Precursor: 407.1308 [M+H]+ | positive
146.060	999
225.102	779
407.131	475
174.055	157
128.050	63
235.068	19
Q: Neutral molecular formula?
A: C22H16F2N4O2
Q: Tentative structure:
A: O=C(c1nccc2ccccc12)N1CCCC1c1nc(-c2ccc(F)cc2F)no1
Q: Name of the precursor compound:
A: 1-{2-[3-(2,4-DIFLUOROPHENYL)-1,2,4-OXADIAZOL-5-YL]PYRROLIDINE-1-CARBONYL}ISOQUINOLINE
Q: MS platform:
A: Orbitrap ID-X
Q: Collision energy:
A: stepped or merged NCE 20/30/60
